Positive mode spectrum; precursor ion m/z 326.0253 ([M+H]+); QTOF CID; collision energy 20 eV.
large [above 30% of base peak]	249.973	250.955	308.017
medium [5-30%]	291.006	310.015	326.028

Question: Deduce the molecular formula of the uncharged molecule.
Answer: C11H12BrN5O2
Question: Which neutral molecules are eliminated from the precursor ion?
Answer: H2O (water) to 308.017
Question: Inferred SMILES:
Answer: CC(CO)NC(=O)c1ccc(-n2cc(Br)cn2)nn1
